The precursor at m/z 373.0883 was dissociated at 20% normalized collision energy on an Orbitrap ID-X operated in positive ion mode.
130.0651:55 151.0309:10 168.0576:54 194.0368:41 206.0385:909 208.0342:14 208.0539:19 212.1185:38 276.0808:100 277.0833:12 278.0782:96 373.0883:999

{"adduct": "[M+H]+", "neutral_mass": "372.0812", "formula": "C18H17ClN4OS", "smiles": "s1cc(CC)nc1-n1cc(C(=O)N2CCc3c(Cl)cccc3C2)cn1"}
